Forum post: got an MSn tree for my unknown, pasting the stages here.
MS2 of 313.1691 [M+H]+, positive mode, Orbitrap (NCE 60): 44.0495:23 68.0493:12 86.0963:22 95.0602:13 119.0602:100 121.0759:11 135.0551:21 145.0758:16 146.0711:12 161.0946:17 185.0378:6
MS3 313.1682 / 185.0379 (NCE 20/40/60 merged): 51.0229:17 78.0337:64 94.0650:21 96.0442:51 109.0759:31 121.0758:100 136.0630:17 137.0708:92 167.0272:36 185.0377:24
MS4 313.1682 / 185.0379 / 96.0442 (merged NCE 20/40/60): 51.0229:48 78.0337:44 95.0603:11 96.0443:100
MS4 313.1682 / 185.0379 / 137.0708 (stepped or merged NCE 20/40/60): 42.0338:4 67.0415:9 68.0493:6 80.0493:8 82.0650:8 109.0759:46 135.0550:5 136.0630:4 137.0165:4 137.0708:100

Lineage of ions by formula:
C14H25N4O2S+, minus C7H16N2 gives C7H9N2O2S+, minus OS gives C7H9N2O+
Q: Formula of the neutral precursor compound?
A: C14H24N4O2S
Q: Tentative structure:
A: S(=O)(=O)(NCC)c1cccnc1N1CCN(C(C)C)CC1
